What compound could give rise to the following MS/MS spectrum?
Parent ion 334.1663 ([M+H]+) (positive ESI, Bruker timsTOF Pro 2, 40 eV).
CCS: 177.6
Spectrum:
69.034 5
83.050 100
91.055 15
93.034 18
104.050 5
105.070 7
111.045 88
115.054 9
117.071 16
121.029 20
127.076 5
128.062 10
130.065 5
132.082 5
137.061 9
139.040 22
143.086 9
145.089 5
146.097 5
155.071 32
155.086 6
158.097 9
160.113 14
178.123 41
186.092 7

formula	C18H23NO5
groups	amide, alcohol, benzene ring, morpholine
smiles	C(=O)(C1=CC(O)C(O)C(O)C1)N1CCOC(C)(c2ccccc2)C1
